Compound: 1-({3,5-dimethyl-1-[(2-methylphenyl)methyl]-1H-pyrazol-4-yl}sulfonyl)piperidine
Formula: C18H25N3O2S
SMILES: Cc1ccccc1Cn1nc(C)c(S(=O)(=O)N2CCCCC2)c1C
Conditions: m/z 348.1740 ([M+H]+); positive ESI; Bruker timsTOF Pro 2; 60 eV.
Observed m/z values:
77.0398 18
79.0556 17
103.0555 15
105.0709 100
CCS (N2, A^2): 182.7
